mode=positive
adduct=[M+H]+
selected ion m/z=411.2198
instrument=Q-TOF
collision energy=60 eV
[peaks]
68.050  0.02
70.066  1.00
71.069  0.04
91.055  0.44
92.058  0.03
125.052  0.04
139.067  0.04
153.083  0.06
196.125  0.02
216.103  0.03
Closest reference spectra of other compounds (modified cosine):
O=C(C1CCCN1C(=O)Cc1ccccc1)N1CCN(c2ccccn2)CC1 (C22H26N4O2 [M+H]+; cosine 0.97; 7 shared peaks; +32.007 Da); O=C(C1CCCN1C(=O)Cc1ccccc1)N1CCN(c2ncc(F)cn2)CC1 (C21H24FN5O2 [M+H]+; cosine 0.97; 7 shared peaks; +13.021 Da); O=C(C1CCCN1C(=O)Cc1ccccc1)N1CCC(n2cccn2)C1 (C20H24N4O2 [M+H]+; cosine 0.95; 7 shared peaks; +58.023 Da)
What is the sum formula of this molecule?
C23H27FN4O2
Output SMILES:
C(=O)(Cc1ccccc1)N1CCCC1C(=O)N1CCCN(c2ncccc2F)CC1
